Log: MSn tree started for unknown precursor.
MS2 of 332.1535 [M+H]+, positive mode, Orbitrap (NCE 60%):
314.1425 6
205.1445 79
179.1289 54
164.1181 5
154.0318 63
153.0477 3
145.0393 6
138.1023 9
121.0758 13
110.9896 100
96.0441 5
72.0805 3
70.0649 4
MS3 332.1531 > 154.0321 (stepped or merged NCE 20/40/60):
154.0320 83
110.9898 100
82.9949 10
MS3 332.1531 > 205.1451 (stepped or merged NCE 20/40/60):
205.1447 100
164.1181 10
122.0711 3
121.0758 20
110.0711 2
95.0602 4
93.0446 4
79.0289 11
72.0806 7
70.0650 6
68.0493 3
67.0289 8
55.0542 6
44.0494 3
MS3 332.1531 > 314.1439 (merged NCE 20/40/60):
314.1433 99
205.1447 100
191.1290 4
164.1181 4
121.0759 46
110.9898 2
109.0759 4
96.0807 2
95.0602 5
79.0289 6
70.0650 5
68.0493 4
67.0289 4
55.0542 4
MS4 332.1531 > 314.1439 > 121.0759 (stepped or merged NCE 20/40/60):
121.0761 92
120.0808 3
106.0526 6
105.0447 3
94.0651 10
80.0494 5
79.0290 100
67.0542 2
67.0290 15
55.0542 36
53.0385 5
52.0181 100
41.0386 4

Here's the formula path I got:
C16H22N5OS+ -(C9H14N4)-> C7H8NOS+
C16H22N5OS+ -(C5H5NOS)-> C11H17N4+
C16H22N5OS+ -(H2O)-> C16H20N5S+ -(C9H11N3S)-> C7H9N2+
{"formula": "C16H21N5OS", "smiles": "Cc1nc(NCCNC(=O)c2cccs2)cc(N2CCCC2)n1"}
